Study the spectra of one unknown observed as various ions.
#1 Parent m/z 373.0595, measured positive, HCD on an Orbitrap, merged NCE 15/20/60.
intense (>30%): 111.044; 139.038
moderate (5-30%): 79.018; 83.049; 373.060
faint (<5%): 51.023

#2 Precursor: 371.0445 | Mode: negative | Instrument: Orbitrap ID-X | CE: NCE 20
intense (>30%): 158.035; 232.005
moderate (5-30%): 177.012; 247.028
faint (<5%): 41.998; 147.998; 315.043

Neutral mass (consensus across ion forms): 372.0522 from 373.0595 as [M+H]+; 372.0518 from 371.0445 as [M-H]-
formula	C16H12N4O5S
fragments	from the [M-H]- precursor, 247.028 C10H7N4O2S-
smiles	COC(=O)c1ccc(CSc2n[nH]c(=O)c3cc(-c4ccco4)nn23)o1
name	METHYL 5-({[2-(FURAN-2-YL)-4-OXO-4H,5H-PYRAZOLO[1,5-D][1,2,4]TRIAZIN-7-YL]SULFANYL}METHYL)FURAN-2-CARBOXYLATE
